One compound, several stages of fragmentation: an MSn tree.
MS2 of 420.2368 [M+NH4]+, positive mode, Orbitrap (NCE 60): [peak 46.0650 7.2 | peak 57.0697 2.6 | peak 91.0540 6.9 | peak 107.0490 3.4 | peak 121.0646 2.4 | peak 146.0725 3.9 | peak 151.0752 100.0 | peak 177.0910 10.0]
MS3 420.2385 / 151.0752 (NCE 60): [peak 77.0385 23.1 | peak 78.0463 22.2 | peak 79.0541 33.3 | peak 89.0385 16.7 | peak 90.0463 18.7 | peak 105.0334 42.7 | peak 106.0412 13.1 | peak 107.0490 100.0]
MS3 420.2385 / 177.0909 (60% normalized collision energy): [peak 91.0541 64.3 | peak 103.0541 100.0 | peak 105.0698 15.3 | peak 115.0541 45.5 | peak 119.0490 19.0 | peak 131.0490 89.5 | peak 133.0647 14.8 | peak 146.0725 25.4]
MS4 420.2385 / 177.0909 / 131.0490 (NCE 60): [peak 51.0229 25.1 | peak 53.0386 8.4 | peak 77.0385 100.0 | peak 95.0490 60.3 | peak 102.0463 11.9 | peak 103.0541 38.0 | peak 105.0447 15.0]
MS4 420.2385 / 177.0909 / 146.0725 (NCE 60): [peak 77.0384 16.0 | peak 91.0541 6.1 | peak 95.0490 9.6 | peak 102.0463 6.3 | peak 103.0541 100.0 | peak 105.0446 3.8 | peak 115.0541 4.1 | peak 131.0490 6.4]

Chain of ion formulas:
C23H34NO6+, minus C14H23NO4 gives C9H11O2+
C23H34NO6+, minus C12H21NO4 gives C11H13O2+, minus C2H6O gives C9H7O+
C23H34NO6+, minus C12H21NO4 gives C11H13O2+, minus CH3O gives C10H10O+
FORMULA: C23H30O6
SMILES: COc1ccc(CCC(O)c2cccc(OCC(=O)OC(C)(C)C)c2)cc1OC
